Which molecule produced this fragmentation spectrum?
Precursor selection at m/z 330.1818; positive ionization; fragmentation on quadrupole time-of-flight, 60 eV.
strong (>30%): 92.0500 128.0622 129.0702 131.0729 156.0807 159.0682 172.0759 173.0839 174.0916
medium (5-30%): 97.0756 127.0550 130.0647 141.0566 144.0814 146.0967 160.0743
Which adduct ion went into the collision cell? [M+H]+
What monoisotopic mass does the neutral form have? 329.1739
What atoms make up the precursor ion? C18H24N3O3+
Which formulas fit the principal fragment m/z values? 174.0916 C11H12NO+, 173.0839 C11H11NO+, 172.0759 C11H10NO+, 159.0682 C10H9NO+, 156.0807 C11H10N+, 131.0729 C9H9N+, 127.0550 C10H7+, 92.0500 C6H6N+
Formula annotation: C18H23N3O3
Contained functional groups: amide, phenol, methoxy, tertiary amine, benzene ring, pyridine, piperazine
Annotation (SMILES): COCC(=O)N1CCN(Cc2ccc(O)c3nc(C)ccc23)CC1
